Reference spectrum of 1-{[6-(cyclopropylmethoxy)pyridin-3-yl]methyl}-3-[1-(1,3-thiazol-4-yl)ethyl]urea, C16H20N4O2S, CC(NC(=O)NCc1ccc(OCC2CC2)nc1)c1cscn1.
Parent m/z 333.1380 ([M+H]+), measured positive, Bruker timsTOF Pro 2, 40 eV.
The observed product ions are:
data = {85.0113: 5, 108.0448: 18, 112.0219: 100, 129.0485: 4, 151.0506: 6, 162.0912: 2}
